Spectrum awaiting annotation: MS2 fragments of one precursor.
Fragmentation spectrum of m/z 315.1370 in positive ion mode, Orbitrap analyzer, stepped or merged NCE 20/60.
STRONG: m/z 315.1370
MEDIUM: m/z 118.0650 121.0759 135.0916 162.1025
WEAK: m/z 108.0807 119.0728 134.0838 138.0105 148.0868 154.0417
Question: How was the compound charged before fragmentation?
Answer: [M+H]+
Question: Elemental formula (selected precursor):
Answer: C17H20ClN4+
Question: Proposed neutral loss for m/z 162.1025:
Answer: C8H8ClN
Question: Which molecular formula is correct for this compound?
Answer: C17H19ClN4
Question: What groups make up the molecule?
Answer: aniline nitrogen, benzene ring, piperazine, pyrimidine, aryl chloride
Question: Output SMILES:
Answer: Clc1ccccc1N1CCN(c2cc(C3CC3)ncn2)CC1
